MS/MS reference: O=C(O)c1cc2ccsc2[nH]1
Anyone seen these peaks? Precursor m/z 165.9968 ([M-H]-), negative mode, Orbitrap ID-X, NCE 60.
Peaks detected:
57.9752 1000
122.0064 475 [C6H4NS-]
90.0343 172
120.9986 133 [C6H3NS-]
94.9956 130
49.0079 47
50.0031 45
81.9751 28
76.0188 25
56.9799 22
